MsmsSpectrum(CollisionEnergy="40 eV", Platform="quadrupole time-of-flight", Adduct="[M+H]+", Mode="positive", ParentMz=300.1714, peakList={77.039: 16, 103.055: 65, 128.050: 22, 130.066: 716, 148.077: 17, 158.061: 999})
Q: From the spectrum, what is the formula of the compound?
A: C17H21N3O2
Q: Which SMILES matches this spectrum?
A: Cn1ccc2c(C(=O)N3CC(NC4CCOC4)C3)cccc21
